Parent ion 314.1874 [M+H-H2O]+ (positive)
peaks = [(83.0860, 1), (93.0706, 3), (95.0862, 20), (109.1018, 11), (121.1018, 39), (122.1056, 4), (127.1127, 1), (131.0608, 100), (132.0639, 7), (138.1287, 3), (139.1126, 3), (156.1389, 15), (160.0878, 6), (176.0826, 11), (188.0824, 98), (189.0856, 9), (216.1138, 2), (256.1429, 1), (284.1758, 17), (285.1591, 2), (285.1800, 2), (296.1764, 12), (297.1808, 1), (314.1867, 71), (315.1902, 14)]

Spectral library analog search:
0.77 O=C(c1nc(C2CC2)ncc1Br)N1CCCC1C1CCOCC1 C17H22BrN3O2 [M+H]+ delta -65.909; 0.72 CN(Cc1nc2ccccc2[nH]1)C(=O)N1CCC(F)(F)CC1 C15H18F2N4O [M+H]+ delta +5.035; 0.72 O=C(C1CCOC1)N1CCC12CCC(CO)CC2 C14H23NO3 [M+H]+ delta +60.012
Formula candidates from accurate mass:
C10H27ClFN7O2 (+2.4 ppm), C18H25N3O3 (+3.3 ppm), C13H25F4N3O2 (+7.2 ppm), C15H26F5NO (-8.4 ppm); 24 CHNOPSFCl formulas within 10 ppm
Chemical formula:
C18H25N3O3
Give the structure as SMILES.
CC(C)(CNC(=O)CNc1ccc(C#N)cc1)C1(O)CCOCC1
Instrument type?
Bruker timsTOF Pro 2
Which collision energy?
20 eV
CCS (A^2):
186.8
